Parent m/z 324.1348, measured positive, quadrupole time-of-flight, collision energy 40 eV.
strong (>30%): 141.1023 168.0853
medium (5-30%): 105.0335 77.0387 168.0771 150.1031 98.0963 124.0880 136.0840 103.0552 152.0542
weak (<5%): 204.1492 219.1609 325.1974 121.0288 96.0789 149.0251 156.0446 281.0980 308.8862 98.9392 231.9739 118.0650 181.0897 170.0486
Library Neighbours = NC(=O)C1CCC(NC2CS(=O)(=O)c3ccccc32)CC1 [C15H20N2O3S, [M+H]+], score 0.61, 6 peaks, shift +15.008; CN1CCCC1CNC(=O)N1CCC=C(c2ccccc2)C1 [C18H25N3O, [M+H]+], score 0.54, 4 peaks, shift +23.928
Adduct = [M+H-NH3]+
Formula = C18H20N4O3
Fragments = 141.1023 C7H13N2O+, 105.0335 C7H5O+, 98.0963 C6H12N+, 77.0387 C6H5+
Diagnostic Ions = 77.0387 = phenyl
Smiles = NC(=O)CN(C(=O)c1ccc(=O)n(-c2ccccc2)n1)C1CCCC1
